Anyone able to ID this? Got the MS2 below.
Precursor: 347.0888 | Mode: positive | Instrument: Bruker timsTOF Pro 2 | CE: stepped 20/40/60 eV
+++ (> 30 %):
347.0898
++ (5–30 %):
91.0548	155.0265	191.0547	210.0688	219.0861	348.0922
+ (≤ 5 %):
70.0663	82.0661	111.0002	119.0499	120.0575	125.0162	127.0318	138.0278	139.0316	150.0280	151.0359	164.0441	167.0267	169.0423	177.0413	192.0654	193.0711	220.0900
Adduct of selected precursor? [M+H]+
What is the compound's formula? C14H14ClF3N4O
Functional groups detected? tertiary amine, benzene ring, trifluoromethyl, aryl chloride
Structural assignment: c12nnc(C(F)(F)F)n1CCN(CCOc1cccc(Cl)c1)C2
